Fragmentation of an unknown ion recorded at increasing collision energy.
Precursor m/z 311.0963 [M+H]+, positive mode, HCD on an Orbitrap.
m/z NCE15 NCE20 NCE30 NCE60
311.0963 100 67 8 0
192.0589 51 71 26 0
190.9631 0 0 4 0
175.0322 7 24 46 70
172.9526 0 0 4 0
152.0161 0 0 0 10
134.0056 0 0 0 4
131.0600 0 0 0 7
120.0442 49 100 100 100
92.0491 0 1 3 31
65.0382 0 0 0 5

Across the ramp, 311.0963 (C16H15N4OS+) is the base peak at the low end and 120.0442 (C7H6NO+) at the high end.
1. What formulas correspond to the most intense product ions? 192.0589 C9H10N3S+; 175.0322 C9H7N2S+; 120.0442 C7H6NO+; 92.0491 C6H6N+
2. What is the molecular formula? C16H14N4OS
3. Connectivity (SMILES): n1ccnc(-c2ccsc2)c1CNC(=O)Cc1cccnc1
